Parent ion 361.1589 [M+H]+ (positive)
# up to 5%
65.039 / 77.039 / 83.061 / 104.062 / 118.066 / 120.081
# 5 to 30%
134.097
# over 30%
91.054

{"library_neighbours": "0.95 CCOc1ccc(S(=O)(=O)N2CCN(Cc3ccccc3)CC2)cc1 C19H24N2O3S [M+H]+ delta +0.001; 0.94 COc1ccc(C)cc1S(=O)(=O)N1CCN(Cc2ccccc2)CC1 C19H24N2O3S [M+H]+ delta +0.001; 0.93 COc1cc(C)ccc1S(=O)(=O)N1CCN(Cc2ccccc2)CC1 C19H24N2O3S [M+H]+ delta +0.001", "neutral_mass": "360.1508", "formula": "C19H24N2O3S", "precursor_ion": "C19H25N2O3S+", "fragments": "134.097 C9H12N+, 91.054 C7H7+, 65.039 C5H5+", "smiles": "COc1ccc(S(=O)(=O)N2CCN(Cc3ccccc3)CC2)cc1C", "instrument": "Bruker timsTOF Pro 2", "collision_energy": "60 eV", "ccs": "187.2"}
